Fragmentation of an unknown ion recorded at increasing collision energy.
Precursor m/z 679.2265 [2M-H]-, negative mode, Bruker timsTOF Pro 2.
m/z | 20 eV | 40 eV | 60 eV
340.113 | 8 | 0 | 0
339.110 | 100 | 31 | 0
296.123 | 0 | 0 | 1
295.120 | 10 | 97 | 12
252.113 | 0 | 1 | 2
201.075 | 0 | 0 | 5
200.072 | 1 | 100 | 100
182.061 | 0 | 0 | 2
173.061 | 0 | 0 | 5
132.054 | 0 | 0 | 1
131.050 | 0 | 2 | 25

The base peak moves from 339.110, C17H15N4O4-, at the lowest energy to 200.072, C12H10NO2-, at the highest.
{"formula": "C17H16N4O4", "smiles": "c12cccc(C)c1occ2C(=O)N1Cc2nnc(C)n2CC1C(=O)O"}
